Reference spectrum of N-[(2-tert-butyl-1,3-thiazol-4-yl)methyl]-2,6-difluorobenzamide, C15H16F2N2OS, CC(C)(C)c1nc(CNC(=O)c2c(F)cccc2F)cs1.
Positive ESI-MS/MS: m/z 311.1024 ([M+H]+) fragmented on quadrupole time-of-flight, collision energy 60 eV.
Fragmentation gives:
70.995  0.83 | 72.991  0.05 | 85.010  0.04 | 98.006  1.00 C4H4NS+ | 100.002  0.05
112.022  0.13 | 113.020  0.33 C6H3F2+ | 141.015  0.53 C7H3F2O+ | 154.069  0.04 C8H12NS+
CCS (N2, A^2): 167.2
